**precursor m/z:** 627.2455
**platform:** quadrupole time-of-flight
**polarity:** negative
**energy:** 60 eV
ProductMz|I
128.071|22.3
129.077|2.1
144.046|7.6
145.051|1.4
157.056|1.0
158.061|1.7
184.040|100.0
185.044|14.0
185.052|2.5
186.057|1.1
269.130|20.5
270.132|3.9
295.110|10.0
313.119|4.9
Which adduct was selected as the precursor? [2M-H]-
What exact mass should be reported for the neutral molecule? 314.1267
Which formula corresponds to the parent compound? C17H18N2O4
Identify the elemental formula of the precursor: C34H35N4O8-
Fragmentation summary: 269.130 C16H17N2O2-; 184.040 C11H6NO2-; 128.071 C6H10NO2-
SMILES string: O=C(O)C1CCCCN1C(=O)Cn1ccc(=O)c2ccccc21
